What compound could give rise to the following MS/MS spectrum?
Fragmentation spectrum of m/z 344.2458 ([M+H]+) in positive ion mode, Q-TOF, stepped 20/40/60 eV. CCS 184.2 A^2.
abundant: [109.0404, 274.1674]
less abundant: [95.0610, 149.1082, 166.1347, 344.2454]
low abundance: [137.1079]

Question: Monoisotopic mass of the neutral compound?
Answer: 343.2372
Question: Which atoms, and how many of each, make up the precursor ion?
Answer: C19H30N5O+
Question: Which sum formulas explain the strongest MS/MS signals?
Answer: 274.1674 C14H20N5O+, 166.1347 C9H16N3+, 149.1082 C9H13N2+, 109.0404 C5H5N2O+, 95.0610 C5H7N2+
Question: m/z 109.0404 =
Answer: C5H5N2O+
Question: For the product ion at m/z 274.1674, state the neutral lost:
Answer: C5H10
Question: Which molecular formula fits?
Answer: C19H29N5O
Question: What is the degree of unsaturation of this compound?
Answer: 8
Question: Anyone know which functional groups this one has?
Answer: amide; pyrrolidine; pyrazole
Question: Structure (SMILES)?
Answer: CCC(CC)n1nc(C)cc1C(=O)N1CCC(Cc2cnn(C)c2)C1
